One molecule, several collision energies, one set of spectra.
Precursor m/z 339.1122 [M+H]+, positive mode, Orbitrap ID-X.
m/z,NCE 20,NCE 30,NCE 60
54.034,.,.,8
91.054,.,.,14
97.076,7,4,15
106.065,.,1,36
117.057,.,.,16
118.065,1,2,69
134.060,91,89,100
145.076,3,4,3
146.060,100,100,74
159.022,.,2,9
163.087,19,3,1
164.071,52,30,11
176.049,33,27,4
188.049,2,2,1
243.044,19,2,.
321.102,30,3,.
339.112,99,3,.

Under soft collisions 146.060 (C9H8NO+) leads; under hard collisions 134.060 (C8H8NO+) leads.
Question: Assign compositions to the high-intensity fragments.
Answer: 321.102 C14H17N4O3S+, 243.044 C9H11N2O4S+, 176.049 C5H10N3O2S+, 164.071 C9H10NO2+, 163.087 C9H11N2O+, 146.060 C9H8NO+, 134.060 C8H8NO+, 118.065 C8H8N+
Question: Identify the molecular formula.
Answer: C14H18N4O4S
Question: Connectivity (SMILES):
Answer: Cc1cnn(C)c1S(=O)(=O)NCC(Cc1ccccn1)C(=O)O
